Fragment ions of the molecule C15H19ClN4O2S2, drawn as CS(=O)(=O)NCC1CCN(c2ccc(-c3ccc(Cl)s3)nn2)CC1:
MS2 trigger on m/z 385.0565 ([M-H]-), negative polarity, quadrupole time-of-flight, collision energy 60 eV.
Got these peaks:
tall: 78.9737 [HNO2S-], 93.9973 [CH4NO2S-], 144.9996 [C8H3NS-]. medium: 100.0207, 174.0132 [C8H4N3S-]. short: 159.0030 [C8H3N2S-], 167.9692, 186.0143, 209.9897 [C8H5ClN3S-].
CCS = 200.1
